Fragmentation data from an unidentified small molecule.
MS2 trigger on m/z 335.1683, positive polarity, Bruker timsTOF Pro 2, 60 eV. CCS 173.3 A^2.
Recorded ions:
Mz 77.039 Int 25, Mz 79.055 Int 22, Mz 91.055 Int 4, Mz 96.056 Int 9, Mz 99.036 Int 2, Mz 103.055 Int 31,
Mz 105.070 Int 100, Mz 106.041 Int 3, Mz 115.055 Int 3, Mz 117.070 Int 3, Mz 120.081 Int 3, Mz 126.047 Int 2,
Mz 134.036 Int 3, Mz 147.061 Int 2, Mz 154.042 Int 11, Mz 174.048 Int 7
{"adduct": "[M+H]+", "formula": "C17H20F2N4O", "groups": "urea, benzene ring, pyrazole", "smiles": "C=CCN(CCc1ccccc1)C(=O)Nc1ccn(CC(F)F)n1"}
